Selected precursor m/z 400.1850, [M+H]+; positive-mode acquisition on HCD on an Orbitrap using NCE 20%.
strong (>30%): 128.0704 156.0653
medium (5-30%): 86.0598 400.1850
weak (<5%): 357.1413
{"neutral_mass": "399.1770", "candidate_formulas": "C19H24F3N3O3 (+1.9 ppm), C17H29F3NO4P (-2.3 ppm), C24H27ClFNO (+3.0 ppm), C13H26F5N3O5 (-3.9 ppm), C17H21F4N7 (-4.3 ppm); 49 CHNOPSFCl formulas within 5 ppm", "formula": "C19H24F3N3O3", "fragments": "357.1413 C17H20F3N2O3+; 156.0653 C7H10NO3+; 128.0704 C6H10NO2+; 86.0598 C4H8NO+", "smiles": "CC(=O)N1CC(O)CC1C(=O)NC1CN(CC(F)(F)F)CC1c1ccccc1"}
